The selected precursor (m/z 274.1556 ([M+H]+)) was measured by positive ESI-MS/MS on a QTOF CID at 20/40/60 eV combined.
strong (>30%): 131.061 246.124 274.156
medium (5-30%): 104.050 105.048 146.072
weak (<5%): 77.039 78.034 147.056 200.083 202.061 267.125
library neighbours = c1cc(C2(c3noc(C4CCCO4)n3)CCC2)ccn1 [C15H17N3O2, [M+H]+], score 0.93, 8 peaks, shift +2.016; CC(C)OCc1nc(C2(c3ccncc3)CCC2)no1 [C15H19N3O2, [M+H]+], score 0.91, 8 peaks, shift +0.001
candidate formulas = C8H19N9S (-0.3 ppm), C12H20FN3O3 (-2.0 ppm), C15H19N3O2 (+2.2 ppm); 12 CHNOPSFCl formulas within 10 ppm
formula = C15H19N3O2
fragments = 246.124 C13H16N3O2+, 147.056 C8H7N2O+, 146.072 C8H8N3+, 131.061 C8H7N2+, 104.050 C7H6N+
smiles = CCC(OC)c1nc(C2(c3ccncc3)CCC2)no1
